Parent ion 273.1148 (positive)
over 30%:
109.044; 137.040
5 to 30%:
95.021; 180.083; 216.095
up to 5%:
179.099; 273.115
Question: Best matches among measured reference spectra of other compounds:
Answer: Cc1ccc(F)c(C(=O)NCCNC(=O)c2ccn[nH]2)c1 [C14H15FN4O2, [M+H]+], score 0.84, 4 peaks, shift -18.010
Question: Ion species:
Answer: [M+H-H2O]+
Question: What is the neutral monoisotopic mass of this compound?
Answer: 290.1179
Question: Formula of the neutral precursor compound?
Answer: C14H15FN4O2
Question: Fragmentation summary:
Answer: 180.083 C10H11FNO+, 137.040 C8H6FO+, 109.044 C7H6F+
Question: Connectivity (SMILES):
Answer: N(CCNC(=O)c1ccc(F)cc1C)C(=O)c1ccn[nH]1
Question: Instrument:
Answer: Bruker timsTOF Pro 2
Question: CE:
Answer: stepped 20/40/60 eV
Question: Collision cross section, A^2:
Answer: 156.8
